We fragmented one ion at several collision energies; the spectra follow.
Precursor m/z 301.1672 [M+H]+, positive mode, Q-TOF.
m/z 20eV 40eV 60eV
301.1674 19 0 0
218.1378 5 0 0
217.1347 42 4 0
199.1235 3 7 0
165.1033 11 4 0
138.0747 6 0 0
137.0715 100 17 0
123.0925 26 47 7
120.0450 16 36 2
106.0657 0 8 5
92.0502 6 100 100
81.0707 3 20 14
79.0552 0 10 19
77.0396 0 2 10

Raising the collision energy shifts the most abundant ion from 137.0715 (C7H9N2O+) to 92.0502 (C6H6N+).
1. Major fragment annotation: 217.1347 C13H17N2O+, 165.1033 C9H13N2O+, 137.0715 C7H9N2O+, 123.0925 C7H11N2+, 120.0450 C7H6NO+, 92.0502 C6H6N+, 81.0707 C6H9+, 79.0552 C6H7+
2. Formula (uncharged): C16H20N4O2
3. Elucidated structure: Cc1cccc(C(=O)NC2(c3noc(C)n3)CCCCC2)n1
4. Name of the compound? 6-methyl-N-[1-(5-methyl-1,2,4-oxadiazol-3-yl)cyclohexyl]pyridine-2-carboxamide
